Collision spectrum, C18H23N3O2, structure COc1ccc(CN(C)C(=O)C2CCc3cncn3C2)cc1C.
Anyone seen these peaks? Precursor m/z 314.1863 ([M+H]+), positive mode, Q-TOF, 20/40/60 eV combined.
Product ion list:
91.0549 12
105.0704 2
119.0500 2
120.0580 5
121.0767 5
122.0843 2
135.0812 92
314.1875 100
